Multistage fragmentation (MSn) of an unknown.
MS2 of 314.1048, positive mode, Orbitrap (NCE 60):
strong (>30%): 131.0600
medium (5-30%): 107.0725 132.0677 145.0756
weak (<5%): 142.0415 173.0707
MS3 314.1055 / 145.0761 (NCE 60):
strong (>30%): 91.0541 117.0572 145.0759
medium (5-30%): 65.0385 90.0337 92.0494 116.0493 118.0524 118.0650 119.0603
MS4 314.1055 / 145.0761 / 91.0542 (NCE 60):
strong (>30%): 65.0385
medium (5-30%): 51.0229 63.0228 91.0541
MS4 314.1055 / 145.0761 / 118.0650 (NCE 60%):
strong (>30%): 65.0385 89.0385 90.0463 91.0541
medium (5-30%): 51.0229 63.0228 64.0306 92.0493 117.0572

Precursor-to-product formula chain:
C17H17ClN3O+, minus C8H8ClNO gives C9H9N2+, minus C2H2N2 gives C7H7+
C17H17ClN3O+, minus C8H8ClNO gives C9H9N2+, minus CHN gives C8H8N+
ADDUCT	[M+H]+
FORMULA	C17H16ClN3O
NAME	3-(1H-1,3-BENZODIAZOL-5-YL)-N-(3-CHLORO-4-METHYLPHENYL)PROPANAMIDE
SMILES	Cc1ccc(NC(=O)CCc2ccc3nc[nH]c3c2)cc1Cl
